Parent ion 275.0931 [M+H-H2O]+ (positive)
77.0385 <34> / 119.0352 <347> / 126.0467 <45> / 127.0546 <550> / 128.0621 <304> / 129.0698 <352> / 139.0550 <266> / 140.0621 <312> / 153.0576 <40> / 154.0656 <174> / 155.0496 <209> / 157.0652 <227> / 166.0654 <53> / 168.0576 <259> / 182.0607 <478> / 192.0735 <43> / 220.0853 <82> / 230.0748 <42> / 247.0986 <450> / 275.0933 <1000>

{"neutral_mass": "292.0960", "candidate_formulas": "C10H17ClF4N2O (-0.6 ppm), C16H12N4O2 (+1.2 ppm), C6H18F2N6OS2 (+4.2 ppm), C8H17ClN8S (-7.4 ppm); 41 CHNOPSFCl formulas within 10 ppm", "formula": "C16H12N4O2", "smiles": "N#Cc1cn[nH]c1NC(=O)COc1ccc2ccccc2c1", "instrument": "Bruker timsTOF Pro 2", "collision_energy": "stepped 20/40/60 eV", "ccs": "159.4"}
